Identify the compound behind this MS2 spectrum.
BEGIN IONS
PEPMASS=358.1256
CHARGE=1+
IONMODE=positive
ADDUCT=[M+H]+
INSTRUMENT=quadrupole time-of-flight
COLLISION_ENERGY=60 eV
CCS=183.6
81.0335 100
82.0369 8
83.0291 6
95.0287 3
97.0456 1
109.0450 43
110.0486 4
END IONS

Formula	C20H17F2NO3
Smiles	O=C(COc1ccc(F)cc1)N(Cc1ccc(F)cc1)Cc1ccco1
